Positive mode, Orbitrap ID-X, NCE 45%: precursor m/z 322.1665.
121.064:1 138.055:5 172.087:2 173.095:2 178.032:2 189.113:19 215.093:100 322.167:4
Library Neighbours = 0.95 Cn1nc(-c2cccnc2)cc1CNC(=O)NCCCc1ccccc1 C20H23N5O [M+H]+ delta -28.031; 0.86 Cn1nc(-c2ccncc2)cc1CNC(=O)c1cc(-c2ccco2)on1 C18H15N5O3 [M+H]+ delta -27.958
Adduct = [M+H]+
Candidate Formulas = C18H19N5O (+0.8 ppm), C10H23N7O3S (+2.8 ppm), C17H23NO5 (+5.0 ppm); 14 CHNOPSFCl formulas within 5 ppm
Formula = C18H19N5O
Fragments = 215.093 C11H11N4O+, 189.113 C10H13N4+
Smiles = Cc1ccccc1NC(=O)NCc1cc(-c2ccncc2)nn1C
